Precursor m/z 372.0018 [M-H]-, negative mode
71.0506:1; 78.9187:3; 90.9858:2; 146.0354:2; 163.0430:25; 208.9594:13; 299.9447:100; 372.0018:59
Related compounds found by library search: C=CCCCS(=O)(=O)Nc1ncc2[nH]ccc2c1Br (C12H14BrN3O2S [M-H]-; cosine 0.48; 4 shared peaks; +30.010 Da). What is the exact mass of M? 373.0096. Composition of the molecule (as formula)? C13H16BrN3O3S. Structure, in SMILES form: Brc1c(NS(=O)(=O)CCOCC2CC2)ncc2[nH]ccc12. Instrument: Bruker timsTOF Pro 2. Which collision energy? 20 eV. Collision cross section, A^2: 173.2.
